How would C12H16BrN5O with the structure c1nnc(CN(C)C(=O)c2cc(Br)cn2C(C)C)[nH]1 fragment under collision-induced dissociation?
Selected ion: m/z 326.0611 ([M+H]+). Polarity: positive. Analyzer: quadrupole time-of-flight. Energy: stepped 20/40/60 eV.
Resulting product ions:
strong (>30%): 171.940 [C5H3BrNO+] 213.987 [C8H9BrNO+]
medium (5-30%): 82.041 [C3H4N3+] 139.062 [C5H7N4O+] 143.945 [C4H3BrN+]
weak (<5%): 92.934 116.934 326.062 [C12H17BrN5O+]
